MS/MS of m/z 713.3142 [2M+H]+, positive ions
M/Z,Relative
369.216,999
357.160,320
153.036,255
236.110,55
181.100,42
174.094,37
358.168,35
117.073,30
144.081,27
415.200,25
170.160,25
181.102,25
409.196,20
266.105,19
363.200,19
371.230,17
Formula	C20H21FN2O3
Smiles	COc1ccc(C(=O)N2CCCC(C(=O)Nc3ccccc3)C2)cc1F
Instrument	Bruker timsTOF Pro 2
Collision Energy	20/40/60 eV combined
Ccs	273.5
